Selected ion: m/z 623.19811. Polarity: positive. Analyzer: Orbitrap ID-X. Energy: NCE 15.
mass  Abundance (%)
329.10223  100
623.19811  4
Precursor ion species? [M+H]+
Formula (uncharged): C29H34O15
Best-matching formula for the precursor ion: C29H35O15+
Identify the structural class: Isoflavonoid O-glycosides
Give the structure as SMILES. COc1ccc(-c2coc3c(OC)c(OC)cc(OC4OC(CO)C(O)C(O)C4OC4OCC(O)C(O)C4O)c3c2=O)cc1
